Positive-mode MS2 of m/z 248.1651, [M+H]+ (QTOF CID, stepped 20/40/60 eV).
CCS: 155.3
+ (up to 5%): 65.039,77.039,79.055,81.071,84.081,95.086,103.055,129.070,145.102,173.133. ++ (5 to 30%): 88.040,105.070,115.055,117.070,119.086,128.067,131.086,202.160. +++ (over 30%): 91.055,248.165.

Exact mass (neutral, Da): 247.1572. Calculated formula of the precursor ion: C15H22NO2+. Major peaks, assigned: 131.086 C10H11+; 117.070 C9H9+; 115.055 C9H7+; 105.070 C8H9+; 91.055 C7H7+. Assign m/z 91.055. C7H7+. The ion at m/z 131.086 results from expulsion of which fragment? C5H11NO2. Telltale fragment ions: 91.055 = benzyl/tropylium; 77.039 = phenyl. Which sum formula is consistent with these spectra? C15H21NO2. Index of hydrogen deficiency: 6. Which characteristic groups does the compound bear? carboxylic acid; tertiary amine; benzene ring; pyrrolidine. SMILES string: CCC(c1ccccc1)C1CCCN1CC(=O)O.
